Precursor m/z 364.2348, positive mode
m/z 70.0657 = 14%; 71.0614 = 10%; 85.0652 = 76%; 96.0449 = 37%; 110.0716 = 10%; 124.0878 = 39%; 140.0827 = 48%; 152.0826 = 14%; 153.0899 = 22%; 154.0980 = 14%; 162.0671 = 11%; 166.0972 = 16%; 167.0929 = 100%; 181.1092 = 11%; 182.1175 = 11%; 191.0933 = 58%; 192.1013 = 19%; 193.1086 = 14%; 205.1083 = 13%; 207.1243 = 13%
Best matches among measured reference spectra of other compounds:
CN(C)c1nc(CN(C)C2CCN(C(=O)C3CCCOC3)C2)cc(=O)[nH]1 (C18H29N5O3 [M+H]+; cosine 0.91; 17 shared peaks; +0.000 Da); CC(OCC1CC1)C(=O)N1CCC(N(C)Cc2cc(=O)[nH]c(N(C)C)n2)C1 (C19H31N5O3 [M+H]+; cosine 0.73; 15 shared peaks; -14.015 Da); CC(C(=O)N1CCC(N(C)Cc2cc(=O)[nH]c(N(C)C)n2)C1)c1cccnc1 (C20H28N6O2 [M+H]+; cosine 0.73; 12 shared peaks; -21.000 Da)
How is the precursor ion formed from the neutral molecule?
[M+H]+
Formula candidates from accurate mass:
C18H29N5O3 (+1.3 ppm), C18H37NO2S2 (+2.6 ppm), C13H30ClN9O (+3.7 ppm), C12H30N9O2P (+4.2 ppm), C23H29N3O (-9.7 ppm); 19 CHNOPSFCl formulas within 10 ppm
Write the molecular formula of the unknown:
C18H29N5O3
Any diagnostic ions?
70.0657 = pyrrolinium (proline/pyrrolidine immonium)
Write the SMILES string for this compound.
CN(C)c1nc(CN(C)C2CCN(C(=O)C3CCC(C)O3)C2)cc(=O)[nH]1
Which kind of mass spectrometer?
Bruker timsTOF Pro 2
Collision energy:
60 eV
Collision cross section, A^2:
180.1
